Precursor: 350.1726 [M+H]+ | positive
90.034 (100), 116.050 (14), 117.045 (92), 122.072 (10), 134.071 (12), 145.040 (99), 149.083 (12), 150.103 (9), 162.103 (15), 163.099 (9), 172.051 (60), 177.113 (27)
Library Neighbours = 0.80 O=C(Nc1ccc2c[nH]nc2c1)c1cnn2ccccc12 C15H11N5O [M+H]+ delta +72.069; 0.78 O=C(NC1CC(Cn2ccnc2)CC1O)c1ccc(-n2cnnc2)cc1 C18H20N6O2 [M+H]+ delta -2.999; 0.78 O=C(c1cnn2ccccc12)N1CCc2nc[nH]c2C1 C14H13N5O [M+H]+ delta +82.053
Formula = C18H19N7O
Precursor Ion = C18H20N7O+
Name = N-ethyl-6-[4-(4H-1,2,4-triazol-4-yl)benzoyl]-5H,6H,7H,8H-pyrido[4,3-c]pyridazin-3-amine
Smiles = CCNc1cc2c(nn1)CCN(C(=O)c1ccc(-n3cnnc3)cc1)C2
Instrument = Bruker timsTOF Pro 2
Collision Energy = 60 eV
Ccs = 198.3
